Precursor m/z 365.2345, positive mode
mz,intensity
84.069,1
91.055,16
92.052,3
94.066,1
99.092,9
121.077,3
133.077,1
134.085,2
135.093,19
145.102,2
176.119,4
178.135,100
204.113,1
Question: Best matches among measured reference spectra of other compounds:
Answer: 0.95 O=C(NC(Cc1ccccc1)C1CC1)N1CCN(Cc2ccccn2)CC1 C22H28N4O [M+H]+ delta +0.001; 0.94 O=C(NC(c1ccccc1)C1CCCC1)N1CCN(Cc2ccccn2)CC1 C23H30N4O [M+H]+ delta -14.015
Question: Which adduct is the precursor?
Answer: [M+H]+
Question: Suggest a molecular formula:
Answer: C22H28N4O
Question: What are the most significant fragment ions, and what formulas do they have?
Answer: 178.135 C10H16N3+; 176.119 C10H14N3+; 135.093 C8H11N2+; 99.092 C5H11N2+; 91.055 C7H7+
Question: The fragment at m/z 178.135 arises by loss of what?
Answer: C12H13NO
Question: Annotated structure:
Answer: C1CCC1C(NC(=O)N1CCN(Cc2ccccn2)CC1)c1ccccc1
Question: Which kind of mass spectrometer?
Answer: Bruker timsTOF Pro 2
Question: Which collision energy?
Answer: 40 eV
